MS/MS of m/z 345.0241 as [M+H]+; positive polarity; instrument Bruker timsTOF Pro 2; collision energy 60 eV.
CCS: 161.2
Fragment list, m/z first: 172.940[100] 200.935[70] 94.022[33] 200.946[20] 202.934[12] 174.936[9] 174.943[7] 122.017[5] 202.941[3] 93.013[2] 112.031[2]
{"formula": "C13H14BrFN2O3", "smiles": "O=C(N)C1(O)CCCN(C(=O)c2ccc(F)cc2Br)C1", "name": "1-(2-bromo-4-fluorobenzoyl)-3-hydroxypiperidine-3-carboxamide"}
